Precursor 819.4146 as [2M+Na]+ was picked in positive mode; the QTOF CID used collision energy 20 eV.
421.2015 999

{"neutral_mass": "398.2118", "formula": "C22H27FN4O2", "fragments": "421.2015 C22H27FN4NaO2+", "rdbe": "11"}
